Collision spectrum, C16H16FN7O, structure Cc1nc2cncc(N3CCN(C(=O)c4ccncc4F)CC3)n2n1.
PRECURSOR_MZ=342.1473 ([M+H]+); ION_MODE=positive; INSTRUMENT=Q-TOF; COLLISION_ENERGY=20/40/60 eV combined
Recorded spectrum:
342.147/100%
193.078/23%
176.094/4%
135.067/4%
124.020/48%
108.056/9%
96.025/18%
81.045/4%
